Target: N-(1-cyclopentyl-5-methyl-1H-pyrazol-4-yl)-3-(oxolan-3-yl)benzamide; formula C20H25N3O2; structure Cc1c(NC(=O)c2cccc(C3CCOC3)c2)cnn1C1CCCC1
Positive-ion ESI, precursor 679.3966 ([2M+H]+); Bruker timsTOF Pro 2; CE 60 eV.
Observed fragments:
+++ (above 30% of base peak): 272.1386 [C15H18N3O2+]
++ (5-30%): 272.1450, 242.1268 [C14H16N3O+]
+ (below 5%): 254.1331, 157.0648 [C11H9O+], 145.0635 [C10H9O+], 131.0848 [C10H11+], 131.0825, 124.0527
CCS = 280.4
